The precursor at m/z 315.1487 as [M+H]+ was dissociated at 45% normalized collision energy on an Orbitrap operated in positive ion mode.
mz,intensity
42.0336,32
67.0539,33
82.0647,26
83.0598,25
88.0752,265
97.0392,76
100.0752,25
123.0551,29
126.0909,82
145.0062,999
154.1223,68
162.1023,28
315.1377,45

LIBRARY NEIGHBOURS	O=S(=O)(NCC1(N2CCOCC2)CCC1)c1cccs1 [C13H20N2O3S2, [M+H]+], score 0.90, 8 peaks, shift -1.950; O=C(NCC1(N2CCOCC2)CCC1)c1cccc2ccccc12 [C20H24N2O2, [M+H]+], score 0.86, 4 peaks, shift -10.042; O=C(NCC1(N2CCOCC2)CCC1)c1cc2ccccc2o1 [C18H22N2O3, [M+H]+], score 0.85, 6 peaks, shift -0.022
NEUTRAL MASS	314.1413
FORMULA	C13H22N4O3S
GROUPS	tertiary amine, sulfonamide, morpholine, pyrazole
SMILES	Cn1cc(S(=O)(=O)NCC2(N3CCOCC3)CCC2)cn1
